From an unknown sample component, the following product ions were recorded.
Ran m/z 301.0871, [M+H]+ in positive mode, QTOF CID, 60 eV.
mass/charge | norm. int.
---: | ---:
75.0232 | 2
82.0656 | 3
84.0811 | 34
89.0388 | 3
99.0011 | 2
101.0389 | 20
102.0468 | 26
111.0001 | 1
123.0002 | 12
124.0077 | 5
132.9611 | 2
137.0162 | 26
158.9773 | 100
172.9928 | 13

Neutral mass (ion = [M+H]+): 301.0871 - 1.0073 = 300.0798 Da.
Formula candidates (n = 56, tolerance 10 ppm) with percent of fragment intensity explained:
C14H18Cl2N2O +0.7 ppm, 99%
C13H18ClN2O2P +1.3 ppm, 99%
C7H11F3N6O4 +1.5 ppm, 97%
Coverage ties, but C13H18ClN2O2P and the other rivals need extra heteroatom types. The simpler C14H18Cl2N2O is right (+0.7 ppm; RDBE 6).
Can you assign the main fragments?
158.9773 C7H5Cl2+, loss of C7H14N2O
137.0162 C8H6Cl+, loss of C6H13ClN2O
102.0468 C8H6+, loss of C6H13Cl2N2O
101.0389 C8H5+, loss of C6H14Cl2N2O
84.0811 C5H10N+, loss of C9H9Cl2NO
Fragment-to-structure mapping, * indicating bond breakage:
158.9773 *Cc1ccc(Cl)cc1Cl
Pretty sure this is 1-[2-(aminomethyl)pyrrolidin-1-yl]-3-(2,4-dichlorophenyl)propan-1-one, C14H18Cl2N2O, SMILES c1(Cl)ccc(CCC(=O)N2CCCC2CN)c(Cl)c1.
